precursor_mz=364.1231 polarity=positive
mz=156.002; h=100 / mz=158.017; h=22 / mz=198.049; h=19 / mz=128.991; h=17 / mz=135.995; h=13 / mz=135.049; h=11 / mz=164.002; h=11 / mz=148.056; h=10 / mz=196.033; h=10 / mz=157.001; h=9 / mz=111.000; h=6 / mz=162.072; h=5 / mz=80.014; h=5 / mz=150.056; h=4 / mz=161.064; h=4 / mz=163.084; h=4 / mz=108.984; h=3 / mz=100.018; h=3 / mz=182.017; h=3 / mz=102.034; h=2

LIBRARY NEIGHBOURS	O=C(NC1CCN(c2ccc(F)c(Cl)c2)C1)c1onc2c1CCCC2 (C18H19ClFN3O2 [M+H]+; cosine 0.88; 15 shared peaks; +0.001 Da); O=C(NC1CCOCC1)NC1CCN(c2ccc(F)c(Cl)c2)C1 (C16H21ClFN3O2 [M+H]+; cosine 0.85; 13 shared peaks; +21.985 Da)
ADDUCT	[M+H]+
FORMULA	C18H19ClFN3O2
FRAGMENTS	198.049 C10H10ClFN+, 158.017 C7H6ClFN+, 156.002 C7H4ClFN+
NAME	N-[1-(4-chloro-2-fluorophenyl)pyrrolidin-3-yl]-4,5,6,7-tetrahydro-2,1-benzoxazole-3-carboxamide
SMILES	O=C(NC1CCN(c2ccc(Cl)cc2F)C1)c1onc2c1CCCC2
INSTRUMENT	Bruker timsTOF Pro 2
COLLISION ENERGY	60 eV
CCS	188.2
